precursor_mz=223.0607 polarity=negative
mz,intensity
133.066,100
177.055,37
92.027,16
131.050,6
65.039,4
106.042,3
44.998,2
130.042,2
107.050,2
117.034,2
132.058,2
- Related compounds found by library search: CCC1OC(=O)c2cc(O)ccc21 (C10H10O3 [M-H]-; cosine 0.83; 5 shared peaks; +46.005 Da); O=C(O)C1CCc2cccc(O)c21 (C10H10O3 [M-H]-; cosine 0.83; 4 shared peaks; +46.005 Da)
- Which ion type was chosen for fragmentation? [M+HCOO]-
- Give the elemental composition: C10H10O3
- Give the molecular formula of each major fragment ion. 177.055 C10H9O3-; 133.066 C9H9O-; 131.050 C9H7O-; 106.042 C7H6O-; 92.027 C6H4O-; 65.039 C5H5-
- Assigned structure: O=C(O)C1CC1c1cccc(O)c1
- MS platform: Orbitrap ID-X, MSn scans merged into one pseudo-MS2
- Energy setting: merged NCE 15/20/40/60
